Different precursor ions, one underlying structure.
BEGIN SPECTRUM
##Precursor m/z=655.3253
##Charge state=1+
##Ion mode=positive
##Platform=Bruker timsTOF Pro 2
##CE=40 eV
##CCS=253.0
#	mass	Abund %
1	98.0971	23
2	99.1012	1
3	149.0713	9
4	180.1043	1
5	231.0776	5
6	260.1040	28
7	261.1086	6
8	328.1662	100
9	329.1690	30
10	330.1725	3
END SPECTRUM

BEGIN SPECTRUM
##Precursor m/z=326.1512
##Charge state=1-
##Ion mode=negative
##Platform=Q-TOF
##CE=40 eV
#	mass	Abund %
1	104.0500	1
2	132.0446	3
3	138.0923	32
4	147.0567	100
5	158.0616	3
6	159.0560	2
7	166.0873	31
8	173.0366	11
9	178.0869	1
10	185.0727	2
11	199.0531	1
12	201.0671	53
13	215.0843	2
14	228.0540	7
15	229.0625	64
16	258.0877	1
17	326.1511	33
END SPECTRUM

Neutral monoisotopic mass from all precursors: 327.1590 from 655.3253 as [2M+H]+, 327.1585 from 326.1512 as [M-H]-.
Which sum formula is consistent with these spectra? C18H21N3O3. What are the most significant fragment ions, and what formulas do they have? from the [2M+H]+ precursor, 328.1662 C18H22N3O3+; 260.1040 C13H14N3O3+; 231.0776 C12H11N2O3+; 149.0713 C8H9N2O+; 98.0971 C6H12N+. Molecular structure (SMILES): C1NC(=O)c2cc(NC(=O)C3CC(=O)N(C4CCCC4)C3)ccc21.
